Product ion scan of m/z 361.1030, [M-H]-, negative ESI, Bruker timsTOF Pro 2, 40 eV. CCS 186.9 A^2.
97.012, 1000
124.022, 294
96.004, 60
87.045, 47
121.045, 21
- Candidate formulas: C12H27ClN2O4S2 (+0.6 ppm), C18H19FN2O3S (+0.6 ppm), C13H22F4N2OS2 (-1.9 ppm); 116 CHNOPSFCl formulas within 10 ppm
- Molecular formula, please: C18H19FN2O3S
- MS2 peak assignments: 124.022 C6H6NS-; 96.004 C5H4S-; 87.045 C4H7O2-
- Which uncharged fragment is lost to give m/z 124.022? C12H12FNO3
- Canonical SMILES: CCOC(=O)CC(NC(=O)c1scnc1C1CC1)c1ccc(F)cc1
- Compound: ethyl 3-[(4-cyclopropyl-1,3-thiazol-5-yl)formamido]-3-(4-fluorophenyl)propanoate
